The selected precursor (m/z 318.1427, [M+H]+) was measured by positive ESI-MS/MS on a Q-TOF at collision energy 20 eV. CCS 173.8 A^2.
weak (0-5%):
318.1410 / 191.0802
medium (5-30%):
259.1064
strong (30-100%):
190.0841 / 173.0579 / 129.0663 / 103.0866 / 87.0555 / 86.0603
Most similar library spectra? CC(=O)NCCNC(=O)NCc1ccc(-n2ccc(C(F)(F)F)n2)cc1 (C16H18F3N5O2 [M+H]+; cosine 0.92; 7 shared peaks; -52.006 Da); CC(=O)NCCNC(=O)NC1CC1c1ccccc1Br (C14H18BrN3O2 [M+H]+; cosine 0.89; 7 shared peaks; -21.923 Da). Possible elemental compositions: C14H18F3N3O2 (+1.0 ppm), C11H20ClN7O2 (-4.0 ppm), C13H23ClF3NO2 (-4.8 ppm), C16H19N3O4 (-6.7 ppm); 39 CHNOPSFCl formulas within 10 ppm. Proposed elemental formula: C14H18F3N3O2. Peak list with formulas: 190.0841 C9H11F3N+; 173.0579 C9H8F3+; 103.0866 C4H11N2O+; 87.0555 C3H7N2O+; 86.0603 C4H8NO+. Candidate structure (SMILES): CC(=O)NCCNC(=O)NCc1ccc(C(F)(F)F)cc1C.
